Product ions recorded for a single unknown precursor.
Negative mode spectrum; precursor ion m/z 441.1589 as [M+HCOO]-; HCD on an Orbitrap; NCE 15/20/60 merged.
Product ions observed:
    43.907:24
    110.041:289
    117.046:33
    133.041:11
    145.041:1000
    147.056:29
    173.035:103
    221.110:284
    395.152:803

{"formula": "C21H21FN4O3", "smiles": "c1c(F)cccc1NC(=O)C1CCN(C(=O)Cn2c(=O)[nH]c3ccccc32)CC1"}
